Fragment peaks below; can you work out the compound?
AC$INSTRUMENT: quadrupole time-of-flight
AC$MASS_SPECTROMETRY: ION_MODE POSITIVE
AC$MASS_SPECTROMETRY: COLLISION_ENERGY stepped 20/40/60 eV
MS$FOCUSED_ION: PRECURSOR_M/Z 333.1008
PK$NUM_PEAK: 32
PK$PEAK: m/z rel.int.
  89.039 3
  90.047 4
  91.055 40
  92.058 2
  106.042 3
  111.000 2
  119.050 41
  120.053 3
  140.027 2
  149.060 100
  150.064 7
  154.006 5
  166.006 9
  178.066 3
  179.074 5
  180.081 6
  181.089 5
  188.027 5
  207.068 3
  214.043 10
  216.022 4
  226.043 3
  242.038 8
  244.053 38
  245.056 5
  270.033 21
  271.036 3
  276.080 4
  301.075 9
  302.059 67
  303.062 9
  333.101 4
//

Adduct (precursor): [M+H]+
Neutral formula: C17H17ClN2O3
Which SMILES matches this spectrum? CNC(=O)c1cc(Cl)ccc1NCc1cccc(C(=O)OC)c1
Compound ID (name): methyl 3-({[4-chloro-2-(methylcarbamoyl)phenyl]amino}methyl)benzoate
